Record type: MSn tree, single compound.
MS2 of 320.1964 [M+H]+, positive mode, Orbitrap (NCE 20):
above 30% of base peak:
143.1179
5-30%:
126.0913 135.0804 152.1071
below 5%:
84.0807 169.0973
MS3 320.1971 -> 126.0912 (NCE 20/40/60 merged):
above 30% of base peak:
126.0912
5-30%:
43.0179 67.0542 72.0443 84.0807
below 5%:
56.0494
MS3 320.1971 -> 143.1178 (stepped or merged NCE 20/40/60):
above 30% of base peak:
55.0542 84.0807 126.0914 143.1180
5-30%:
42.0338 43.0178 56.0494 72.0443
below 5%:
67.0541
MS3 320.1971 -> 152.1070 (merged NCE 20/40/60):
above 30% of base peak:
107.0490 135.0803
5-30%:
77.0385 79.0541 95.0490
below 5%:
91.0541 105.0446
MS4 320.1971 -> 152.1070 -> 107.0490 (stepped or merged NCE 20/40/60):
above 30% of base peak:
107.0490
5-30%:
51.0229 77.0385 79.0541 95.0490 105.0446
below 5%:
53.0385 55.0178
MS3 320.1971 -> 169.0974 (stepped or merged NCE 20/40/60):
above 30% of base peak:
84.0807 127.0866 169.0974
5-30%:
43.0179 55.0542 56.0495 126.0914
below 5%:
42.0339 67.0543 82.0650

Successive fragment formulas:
C17H26N3O3+ -(C10H14N2O2)-> C7H12NO+
C17H26N3O3+ -(C10H11NO2)-> C7H15N2O+
C17H26N3O3+ -(C8H12N2O2)-> C9H14NO+ -(C2H7N)-> C7H7O+
C17H26N3O3+ -(C9H13NO)-> C8H13N2O2+
FORMULA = C17H25N3O3
SMILES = CC(=O)N1CCC(NC(=O)NC(C)Cc2ccc(O)cc2)CC1
